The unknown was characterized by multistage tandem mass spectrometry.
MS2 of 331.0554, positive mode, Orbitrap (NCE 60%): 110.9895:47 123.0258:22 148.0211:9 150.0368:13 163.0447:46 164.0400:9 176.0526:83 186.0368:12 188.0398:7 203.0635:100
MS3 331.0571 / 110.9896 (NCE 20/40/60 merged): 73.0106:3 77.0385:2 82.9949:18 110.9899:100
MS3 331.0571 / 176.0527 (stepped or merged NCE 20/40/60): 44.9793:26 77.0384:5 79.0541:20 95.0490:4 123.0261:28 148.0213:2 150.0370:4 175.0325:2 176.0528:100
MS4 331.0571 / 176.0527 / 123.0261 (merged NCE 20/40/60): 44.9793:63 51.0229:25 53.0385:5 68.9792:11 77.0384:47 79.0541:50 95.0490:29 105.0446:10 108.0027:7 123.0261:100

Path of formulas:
C16H15N2O2S2+, minus C11H12N2OS gives C5H3OS+
C16H15N2O2S2+, minus C6H5NO2S gives C10H10NS+, minus C3H3N gives C7H7S+
ADDUCT: [M+H]+
FORMULA: C16H14N2O2S2
SMILES: Cc1cccc2sc(N3CC(OC(=O)c4ccsc4)C3)nc12
